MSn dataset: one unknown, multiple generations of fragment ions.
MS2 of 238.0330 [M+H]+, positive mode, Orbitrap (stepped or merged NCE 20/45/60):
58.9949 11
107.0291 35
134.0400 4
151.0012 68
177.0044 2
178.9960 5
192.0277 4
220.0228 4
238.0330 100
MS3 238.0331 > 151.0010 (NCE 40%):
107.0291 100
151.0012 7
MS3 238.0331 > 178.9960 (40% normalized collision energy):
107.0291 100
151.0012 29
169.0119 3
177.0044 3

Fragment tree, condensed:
C11H9FNO2S+ -(C2H5NO)-> C9H4FOS+
formula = C11H8FNO2S
smiles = Cc1nc(C(=O)O)c(-c2ccc(F)cc2)s1
